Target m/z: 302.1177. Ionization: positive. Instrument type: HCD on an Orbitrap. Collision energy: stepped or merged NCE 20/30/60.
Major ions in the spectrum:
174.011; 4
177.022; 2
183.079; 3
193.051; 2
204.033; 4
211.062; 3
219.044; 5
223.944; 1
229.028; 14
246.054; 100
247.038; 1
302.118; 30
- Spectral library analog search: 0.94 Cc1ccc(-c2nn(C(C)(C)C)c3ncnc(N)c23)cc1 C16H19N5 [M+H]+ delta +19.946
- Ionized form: [M+H]+
- Which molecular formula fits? C15H16ClN5
- Precursor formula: C15H17ClN5+
- Peak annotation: 246.054 C11H9ClN5+; 229.028 C11H6ClN4+
- Superclass/class: Azoles / Pyrazoles
- Functional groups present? benzene ring; pyrazole; pyrimidine; aryl chloride
- Give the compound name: PP-2
- Structure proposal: CC(C)(C)n1nc(-c2ccc(Cl)cc2)c2c(N)ncnc21
